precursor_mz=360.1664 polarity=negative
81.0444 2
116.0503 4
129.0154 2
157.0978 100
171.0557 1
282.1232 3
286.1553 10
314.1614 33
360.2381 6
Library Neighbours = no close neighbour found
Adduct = [M+HCOO]-
Formula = C16H21N5O2
Groups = urea, benzene ring, morpholine
Smiles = CCC1COCCN1C(=O)NCc1cn(-c2ccccc2)nn1
Instrument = Bruker timsTOF Pro 2
Collision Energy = 20/40/60 eV combined
Ccs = 187.6
